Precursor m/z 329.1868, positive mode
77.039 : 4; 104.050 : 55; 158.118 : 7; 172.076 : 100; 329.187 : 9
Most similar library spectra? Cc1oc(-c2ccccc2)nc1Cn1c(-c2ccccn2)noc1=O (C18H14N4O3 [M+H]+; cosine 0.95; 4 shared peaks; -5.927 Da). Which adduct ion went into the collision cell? [M+H]+. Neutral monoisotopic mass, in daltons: 328.1787. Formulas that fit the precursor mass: C13H30Cl2N4O (-0.4 ppm), C19H24N2O3 (+2.5 ppm), C16H28ClF3O (+4.4 ppm), C15H28F3O2P (+4.9 ppm); 39 CHNOPSFCl formulas within 10 ppm. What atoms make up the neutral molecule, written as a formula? C19H24N2O3. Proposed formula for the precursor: C19H25N2O3+. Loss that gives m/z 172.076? C8H15NO2. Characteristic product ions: 77.039 = phenyl. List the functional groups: carboxylic acid, tertiary amine, benzene ring, piperidine. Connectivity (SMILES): Cc1oc(-c2ccccc2)nc1CN1C(C)CC(C(=O)O)CC1C. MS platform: Bruker timsTOF Pro 2. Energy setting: stepped 20/40/60 eV. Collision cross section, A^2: 182.6.
